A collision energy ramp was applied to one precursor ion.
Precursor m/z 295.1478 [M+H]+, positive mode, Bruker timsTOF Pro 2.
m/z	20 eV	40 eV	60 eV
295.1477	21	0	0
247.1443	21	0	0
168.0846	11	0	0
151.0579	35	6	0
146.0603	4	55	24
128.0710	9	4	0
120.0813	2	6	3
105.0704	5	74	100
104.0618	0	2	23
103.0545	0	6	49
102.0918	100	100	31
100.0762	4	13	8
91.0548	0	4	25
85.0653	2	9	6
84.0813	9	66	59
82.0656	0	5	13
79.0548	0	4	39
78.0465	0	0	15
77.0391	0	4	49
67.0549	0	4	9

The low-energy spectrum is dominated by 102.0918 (C5H12NO+), the high-energy spectrum by 105.0704 (C8H9+).
fragments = 247.1443 C14H19N2O2+, 168.0846 C9H14NS+, 151.0579 C9H11S+, 146.0603 C9H8NO+, 105.0704 C8H9+, 104.0618 C8H8+, 103.0545 C8H7+, 102.0918 C5H12NO+
formula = C15H22N2O2S
smiles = CSCc1cccc(CNC(=O)N2CCCC2CO)c1
